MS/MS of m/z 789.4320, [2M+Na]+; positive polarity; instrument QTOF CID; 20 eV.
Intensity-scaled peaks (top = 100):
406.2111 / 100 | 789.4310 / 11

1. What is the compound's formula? C22H29N3O3
2. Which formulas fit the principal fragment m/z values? 406.2111 C22H29N3NaO3+
